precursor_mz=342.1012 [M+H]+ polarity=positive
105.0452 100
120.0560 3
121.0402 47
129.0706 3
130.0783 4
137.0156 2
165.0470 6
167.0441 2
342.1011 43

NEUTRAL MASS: 341.0931
FORMULA: C18H16ClN3O2
SMILES: Clc1cccc(C2(c3nc(-c4cccnc4)no3)CCOCC2)c1
INSTRUMENT: Bruker timsTOF Pro 2
COLLISION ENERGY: 40 eV
CCS: 190.0
